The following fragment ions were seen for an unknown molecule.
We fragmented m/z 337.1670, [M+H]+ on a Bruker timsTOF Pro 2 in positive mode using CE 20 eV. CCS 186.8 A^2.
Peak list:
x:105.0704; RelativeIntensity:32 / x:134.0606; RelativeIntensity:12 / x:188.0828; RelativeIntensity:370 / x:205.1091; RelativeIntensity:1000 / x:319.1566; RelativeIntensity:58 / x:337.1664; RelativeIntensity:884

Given [M+H]+, one obtains M = 337.1670 - 1.0073 = 336.1597 Da.
Within 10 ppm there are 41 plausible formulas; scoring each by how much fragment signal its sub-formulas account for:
C16H21FN4O3 -0.1 ppm, 100%
C17H25N2O3P -1.7 ppm, 100%
C18H25ClN2O2 -2.2 ppm, 100%
C19H20N4O2 +3.3 ppm, 100%
C9H18F2N10O2 +4.5 ppm, 100%
Tie-break: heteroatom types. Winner C19H20N4O2 (+3.3 ppm, RDBE 12); runner-up C16H21FN4O3 needs more element kinds.
Assigned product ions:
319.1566 C19H19N4O+, loss of water (H2O)
205.1091 C10H13N4O+, loss of C9H8O
188.0828 C10H10N3O+, loss of C9H11NO
105.0704 C8H9+, loss of C11H12N4O2
Interpreted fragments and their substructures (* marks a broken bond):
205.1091 *NCc1n[nH]c(-c2ccc(OC)cc2)n1
188.0828 *Cc1n[nH]c(-c2ccc(OC)cc2)n1
105.0704 *Cc1ccccc1C
Record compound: N-{[5-(4-methoxyphenyl)-1H-1,2,4-triazol-3-yl]methyl}-2-(2-methylphenyl)acetamide [C19H20N4O2] c1cccc(CC(=O)NCc2n[nH]c(-c3ccc(OC)cc3)n2)c1C
